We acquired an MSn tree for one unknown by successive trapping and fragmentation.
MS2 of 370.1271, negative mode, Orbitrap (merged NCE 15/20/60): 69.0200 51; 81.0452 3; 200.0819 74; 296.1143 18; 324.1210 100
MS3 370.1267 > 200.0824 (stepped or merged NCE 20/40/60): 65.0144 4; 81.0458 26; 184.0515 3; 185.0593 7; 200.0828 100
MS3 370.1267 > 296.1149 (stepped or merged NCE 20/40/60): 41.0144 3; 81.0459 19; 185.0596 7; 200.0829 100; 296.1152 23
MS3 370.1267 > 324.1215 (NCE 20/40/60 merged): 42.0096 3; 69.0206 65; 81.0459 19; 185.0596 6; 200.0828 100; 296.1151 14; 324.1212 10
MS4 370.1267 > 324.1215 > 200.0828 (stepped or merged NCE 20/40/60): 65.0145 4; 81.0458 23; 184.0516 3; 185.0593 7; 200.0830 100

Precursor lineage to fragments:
C16H16N7O4- -(C5H6N4O3)-> C11H10N3O-
C16H16N7O4- -(CH2O2)-> C15H14N7O2- -(C4H4N4O)-> C11H10N3O-
ADDUCT	[M+HCOO]-
FORMULA	C15H15N7O2
SMILES	c1(C(=O)c2ccc(NC(=O)CCn3cnnn3)cc2)nccn1C
